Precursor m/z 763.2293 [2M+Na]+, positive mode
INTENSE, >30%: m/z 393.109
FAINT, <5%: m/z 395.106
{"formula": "C19H19ClN4O2", "instrument": "Bruker timsTOF Pro 2", "collision_energy": "40 eV", "ccs": "275.4"}
